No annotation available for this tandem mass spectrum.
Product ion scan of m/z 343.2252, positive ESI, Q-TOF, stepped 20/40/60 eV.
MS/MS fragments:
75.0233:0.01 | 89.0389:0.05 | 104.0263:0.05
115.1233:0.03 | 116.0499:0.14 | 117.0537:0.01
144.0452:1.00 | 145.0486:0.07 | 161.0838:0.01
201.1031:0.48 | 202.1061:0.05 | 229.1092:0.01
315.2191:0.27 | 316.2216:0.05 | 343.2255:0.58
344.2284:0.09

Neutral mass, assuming [M+H]+: 343.2252 - 1.0073 = 342.2179 Da.
A 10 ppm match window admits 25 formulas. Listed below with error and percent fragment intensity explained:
C10H28ClFN10 +2.4 ppm, 79%
C18H26N6O +3.3 ppm, 89%
C18H34N2S2 +4.6 ppm, 13%
Best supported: C18H26N6O, mass error +3.3 ppm, RDBE 9.
Identify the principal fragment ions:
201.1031 C12H13N2O+, loss of C6H14N4
144.0452 C9H6NO+, loss of C9H21N5
116.0499 C8H6N+, loss of C10H21N5O
89.0389 C7H5+, loss of C11H22N6O
Formula C18H26N6O - structure CN1CCCN(CCCNC(=O)c2ccc(-n3ccnn3)cc2)CC1.
